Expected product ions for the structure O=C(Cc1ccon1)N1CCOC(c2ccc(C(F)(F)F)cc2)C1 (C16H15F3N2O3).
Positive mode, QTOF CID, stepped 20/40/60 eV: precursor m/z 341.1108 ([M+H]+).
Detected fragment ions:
x = [82.0293, 153.0647, 159.0423, 177.0517, 214.0843, 232.0953, 323.1009, 341.1114]
height = [23, 44, 18, 18, 53, 75, 38, 100]
